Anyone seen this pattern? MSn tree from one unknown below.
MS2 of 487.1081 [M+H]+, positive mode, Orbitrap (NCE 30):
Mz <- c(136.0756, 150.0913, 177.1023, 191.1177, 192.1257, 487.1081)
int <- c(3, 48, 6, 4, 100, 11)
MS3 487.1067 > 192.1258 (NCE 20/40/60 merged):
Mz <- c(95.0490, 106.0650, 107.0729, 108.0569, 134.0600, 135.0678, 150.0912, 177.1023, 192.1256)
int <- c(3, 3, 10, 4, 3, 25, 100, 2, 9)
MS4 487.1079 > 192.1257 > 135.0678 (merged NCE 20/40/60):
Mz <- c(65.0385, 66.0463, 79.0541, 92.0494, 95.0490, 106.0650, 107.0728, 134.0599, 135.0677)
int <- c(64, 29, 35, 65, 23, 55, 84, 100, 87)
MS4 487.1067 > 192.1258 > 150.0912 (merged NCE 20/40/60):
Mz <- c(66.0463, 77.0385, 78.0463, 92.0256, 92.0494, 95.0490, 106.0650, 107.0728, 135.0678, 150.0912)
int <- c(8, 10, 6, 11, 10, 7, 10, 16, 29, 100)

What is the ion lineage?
C20H22F3N4O3S2+ -(C9H6F3N2O2S2)-> C11H16N2O+ -(C3H7N)-> C8H9NO+
C20H22F3N4O3S2+ -(C9H6F3N2O2S2)-> C11H16N2O+ -(C2H4N)-> C9H12NO+
Formula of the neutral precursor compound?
C20H21F3N4O3S2
Tentative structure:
COc1cccc(N2CCN(S(=O)(=O)c3cc(-c4cc(C(F)(F)F)[nH]n4)sc3C)CC2)c1
Which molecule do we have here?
1-(3-METHOXYPHENYL)-4-({2-METHYL-5-[5-(TRIFLUOROMETHYL)-1H-PYRAZOL-3-YL]THIOPHEN-3-YL}SULFONYL)PIPERAZINE
